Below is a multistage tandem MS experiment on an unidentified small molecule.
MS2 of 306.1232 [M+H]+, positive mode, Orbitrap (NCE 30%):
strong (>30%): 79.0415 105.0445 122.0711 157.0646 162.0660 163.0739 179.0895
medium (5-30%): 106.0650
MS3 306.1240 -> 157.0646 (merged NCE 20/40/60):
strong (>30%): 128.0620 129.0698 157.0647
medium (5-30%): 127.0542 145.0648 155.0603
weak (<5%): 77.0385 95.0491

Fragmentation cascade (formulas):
C18H16N3O2+ -(C7H7N3O)-> C11H9O+
{"formula": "C18H15N3O2", "smiles": "O=C(COc1cccc2ccccc12)NN=Cc1cccnc1"}
